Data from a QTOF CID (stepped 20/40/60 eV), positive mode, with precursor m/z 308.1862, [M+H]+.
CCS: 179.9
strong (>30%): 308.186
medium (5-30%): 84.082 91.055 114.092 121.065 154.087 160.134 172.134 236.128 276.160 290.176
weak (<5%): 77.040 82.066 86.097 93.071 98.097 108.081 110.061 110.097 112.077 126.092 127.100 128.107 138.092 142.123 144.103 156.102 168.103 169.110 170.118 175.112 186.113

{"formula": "C17H25NO4", "smiles": "COCC1CN(C(=O)COc2cccc(C)c2)CC(C)(C)O1"}
